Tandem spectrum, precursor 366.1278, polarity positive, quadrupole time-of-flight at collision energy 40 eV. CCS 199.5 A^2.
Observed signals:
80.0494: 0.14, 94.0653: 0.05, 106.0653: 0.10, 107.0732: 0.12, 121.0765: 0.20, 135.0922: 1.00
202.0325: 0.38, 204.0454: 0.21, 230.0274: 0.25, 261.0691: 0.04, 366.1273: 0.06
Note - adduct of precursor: [M+H]+. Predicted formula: C20H19N3O2S. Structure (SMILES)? c12ccc(-c3ncc(C(=O)N(C)C(C)c4ccncc4)s3)cc1CCO2. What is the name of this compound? 2-(2,3-dihydro-1-benzofuran-5-yl)-N-methyl-N-[1-(pyridin-4-yl)ethyl]-1,3-thiazole-5-carboxamide.
